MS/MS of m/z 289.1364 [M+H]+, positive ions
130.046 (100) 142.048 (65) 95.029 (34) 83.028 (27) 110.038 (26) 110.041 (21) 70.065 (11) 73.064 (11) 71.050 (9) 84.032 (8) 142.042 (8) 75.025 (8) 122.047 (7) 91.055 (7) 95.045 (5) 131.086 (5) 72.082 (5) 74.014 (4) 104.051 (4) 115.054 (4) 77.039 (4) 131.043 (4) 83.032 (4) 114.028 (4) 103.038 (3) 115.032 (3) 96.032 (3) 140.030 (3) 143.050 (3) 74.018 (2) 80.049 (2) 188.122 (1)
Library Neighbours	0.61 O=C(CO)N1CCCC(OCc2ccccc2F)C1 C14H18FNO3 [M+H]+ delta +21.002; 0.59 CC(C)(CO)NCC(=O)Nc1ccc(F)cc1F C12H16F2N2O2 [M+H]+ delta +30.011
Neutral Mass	288.1285
Candidate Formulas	C14H22FO3P (+0.2 ppm), C10H19F3N2O4 (-2.0 ppm), C13H18F2N2O3 (+2.0 ppm), C18H21ClO (+3.6 ppm); 28 CHNOPSFCl formulas within 10 ppm
Formula	C13H18F2N2O3
Fragments	142.048 C7H6F2N+, 130.046 C6H6F2N+, 110.038 C6H5FN+, 95.029 C6H4F+, 70.065 C4H8N+
Smiles	COCC(C)(CO)NCC(=O)Nc1ccc(F)cc1F
Instrument	Bruker timsTOF Pro 2
Collision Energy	60 eV
Ccs	166.2
